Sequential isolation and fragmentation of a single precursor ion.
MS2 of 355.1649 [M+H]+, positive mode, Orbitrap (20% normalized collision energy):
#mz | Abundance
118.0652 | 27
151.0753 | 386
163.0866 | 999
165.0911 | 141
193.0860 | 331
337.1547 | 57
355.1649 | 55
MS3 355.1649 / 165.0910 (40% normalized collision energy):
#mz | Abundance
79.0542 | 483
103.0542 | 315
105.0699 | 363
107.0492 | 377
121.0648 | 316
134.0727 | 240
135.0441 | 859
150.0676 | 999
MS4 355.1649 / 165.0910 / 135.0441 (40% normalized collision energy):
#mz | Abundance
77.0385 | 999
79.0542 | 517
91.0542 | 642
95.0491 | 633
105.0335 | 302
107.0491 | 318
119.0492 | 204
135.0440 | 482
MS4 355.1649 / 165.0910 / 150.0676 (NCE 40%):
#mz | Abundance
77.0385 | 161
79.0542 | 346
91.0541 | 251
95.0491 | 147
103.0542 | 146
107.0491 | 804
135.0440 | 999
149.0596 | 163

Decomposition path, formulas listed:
C20H23N2O4+, minus C10H10N2O2 gives C10H13O2+, minus C2H6 gives C8H7O2+
C20H23N2O4+, minus C10H10N2O2 gives C10H13O2+, minus CH3 gives C9H10O2+
Suggest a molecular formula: C20H22N2O4
Can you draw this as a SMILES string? COc1cccc(CCC(=O)NC2Cc3ccccc3NC2=O)c1OC
